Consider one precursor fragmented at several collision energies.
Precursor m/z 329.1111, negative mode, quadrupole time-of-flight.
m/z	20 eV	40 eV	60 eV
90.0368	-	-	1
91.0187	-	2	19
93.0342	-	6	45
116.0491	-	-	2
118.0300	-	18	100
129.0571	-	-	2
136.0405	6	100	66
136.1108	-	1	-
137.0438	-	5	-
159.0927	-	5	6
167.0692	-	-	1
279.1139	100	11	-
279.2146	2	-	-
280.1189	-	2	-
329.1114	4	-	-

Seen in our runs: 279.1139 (C17H15N2O2-) tops the low-energy scan, 118.0300 (C7H4NO-) tops the high-energy scan.
adduct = [M-H]-
fragments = 279.1139 C17H15N2O2-, 136.0405 C7H6NO2-, 118.0300 C7H4NO-, 93.0342 C6H5O-, 91.0187 C6H3O-
formula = C18H16F2N2O2
smiles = c1cccc(OC(F)F)c1C(=O)NCCc1c[nH]c2ccccc12
